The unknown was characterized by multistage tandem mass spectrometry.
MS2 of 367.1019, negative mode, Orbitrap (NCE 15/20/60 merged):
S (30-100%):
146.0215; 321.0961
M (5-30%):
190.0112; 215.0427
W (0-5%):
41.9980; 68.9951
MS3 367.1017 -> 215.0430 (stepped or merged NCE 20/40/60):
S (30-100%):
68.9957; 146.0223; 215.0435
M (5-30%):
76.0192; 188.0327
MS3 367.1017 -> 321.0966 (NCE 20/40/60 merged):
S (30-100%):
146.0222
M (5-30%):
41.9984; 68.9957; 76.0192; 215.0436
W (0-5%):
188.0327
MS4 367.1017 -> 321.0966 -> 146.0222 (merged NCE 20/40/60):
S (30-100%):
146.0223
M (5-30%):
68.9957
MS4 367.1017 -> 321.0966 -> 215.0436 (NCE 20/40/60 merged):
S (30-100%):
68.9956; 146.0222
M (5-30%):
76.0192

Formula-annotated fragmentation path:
C16H14F3N4O3- -(CH2O2)-> C15H12F3N4O- -(C9H9N3O)-> C6H3F3N-
C16H14F3N4O3- -(CH2O2)-> C15H12F3N4O- -(C6H6N2)-> C9H6F3N2O-
Anyone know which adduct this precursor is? [M+HCOO]-
State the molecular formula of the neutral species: C15H13F3N4O
SMILES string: FC(F)(F)c1ccc(C(=O)NC2CN(c3ccccn3)C2)cn1
Compound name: N-[1-(pyridin-2-yl)azetidin-3-yl]-6-(trifluoromethyl)pyridine-3-carboxamide
